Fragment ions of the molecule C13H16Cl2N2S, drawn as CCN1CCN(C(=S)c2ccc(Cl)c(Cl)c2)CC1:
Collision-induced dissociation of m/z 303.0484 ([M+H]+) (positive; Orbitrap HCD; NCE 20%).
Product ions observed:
|mz|int|
|---|---|
|72.081|0.15|
|113.107|0.05|
|151.032|0.03|
|188.933|0.35|
|231.975|0.58|
|257.990|0.97|
|260.006|0.05|
|269.060|0.04|
|303.048|1.00|
